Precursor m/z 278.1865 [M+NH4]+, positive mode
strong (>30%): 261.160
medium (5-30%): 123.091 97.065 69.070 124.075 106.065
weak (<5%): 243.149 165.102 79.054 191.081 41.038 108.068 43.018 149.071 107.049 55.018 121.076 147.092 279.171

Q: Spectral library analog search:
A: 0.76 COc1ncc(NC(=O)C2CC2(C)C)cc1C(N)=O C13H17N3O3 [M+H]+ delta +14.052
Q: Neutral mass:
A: 260.1525
Q: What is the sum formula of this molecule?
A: C15H20N2O2
Q: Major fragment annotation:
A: 261.160 C15H21N2O2+; 123.091 C7H11N2+; 106.065 C7H8N+; 97.065 C6H9O+; 69.070 C5H9+
Q: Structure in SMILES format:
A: CC(=O)Nc1cccc(NC(=O)C2CC2(C)C)c1C
Q: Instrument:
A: Orbitrap ID-X
Q: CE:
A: merged NCE 15/20/60
